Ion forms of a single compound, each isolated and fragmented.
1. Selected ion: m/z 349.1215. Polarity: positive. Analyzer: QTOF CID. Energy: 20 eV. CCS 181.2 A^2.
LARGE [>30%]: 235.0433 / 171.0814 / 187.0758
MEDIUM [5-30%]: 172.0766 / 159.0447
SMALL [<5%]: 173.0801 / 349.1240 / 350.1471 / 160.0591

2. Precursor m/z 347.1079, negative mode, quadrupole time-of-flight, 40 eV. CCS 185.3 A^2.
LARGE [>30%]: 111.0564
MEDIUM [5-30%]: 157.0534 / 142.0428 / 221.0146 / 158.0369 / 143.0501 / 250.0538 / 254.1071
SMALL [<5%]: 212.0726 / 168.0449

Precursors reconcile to 348.1142 from 349.1215 as [M+H]+; 348.1152 from 347.1079 as [M-H]-.
Based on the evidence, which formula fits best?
C17H20N2O4S
Product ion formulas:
from the [M-H]- precursor, 250.0538 C12H12NO3S-, 221.0146 C10H7NO3S-, 143.0501 C10H7O-, 142.0428 C10H6O-, 111.0564 C5H7N2O-
Top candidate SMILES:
c1cccc2c(OCC)ccc(S(=O)(=O)NC3CC(=O)N(C)C3)c12
